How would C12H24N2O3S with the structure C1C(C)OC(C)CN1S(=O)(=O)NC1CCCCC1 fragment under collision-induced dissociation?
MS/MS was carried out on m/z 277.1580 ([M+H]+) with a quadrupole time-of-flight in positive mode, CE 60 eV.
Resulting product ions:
# abundant [over 30%]
98.097
# less abundant [5 to 30%]
70.066	77.039	79.054	80.049	81.071	82.066	83.072	94.066	96.081	112.076	116.107
# low abundance [up to 5%]
68.050	81.058	83.086	84.045	86.098	97.053	114.091
